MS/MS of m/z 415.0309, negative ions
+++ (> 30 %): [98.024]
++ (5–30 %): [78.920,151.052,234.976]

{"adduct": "[M+HCOO]-", "formula": "C15H16BrFN2O3", "groups": "amide; imide; benzene ring; aryl fluoride; aryl bromide", "name": "N-[2-(3-bromo-4-fluorophenyl)ethyl]-3-(2,5-dioxopyrrolidin-1-yl)propanamide", "smiles": "O=C(CCN1C(=O)CCC1=O)NCCc1ccc(F)c(Br)c1", "instrument": "Bruker timsTOF Pro 2", "collision_energy": "40 eV", "ccs": "184.4"}
